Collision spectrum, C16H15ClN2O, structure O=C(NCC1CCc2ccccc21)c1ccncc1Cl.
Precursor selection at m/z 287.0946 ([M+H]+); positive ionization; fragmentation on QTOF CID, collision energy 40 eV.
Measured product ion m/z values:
1) 78.034, 28 <C5H4N+>
2) 113.003, 59
3) 114.011, 100 <C5H5ClN+>
4) 117.070, 22 <C9H9+>
5) 128.062, 6 <C10H8+>
6) 129.071, 18 <C10H9+>
7) 131.086, 10 <C10H11+>
8) 140.998, 14 <C6H4ClNO+>
9) 157.017, 35 <C6H6ClN2O+>
